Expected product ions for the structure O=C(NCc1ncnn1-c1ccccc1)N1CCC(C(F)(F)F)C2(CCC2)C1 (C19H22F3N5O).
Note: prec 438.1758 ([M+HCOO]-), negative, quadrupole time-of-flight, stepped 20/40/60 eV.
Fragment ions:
**large (> 30 %)** 392.170; 117.045
**medium (5–30 %)** 199.063
**small (≤ 5 %)** 172.052; 372.165; 144.057
CCS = 191.1
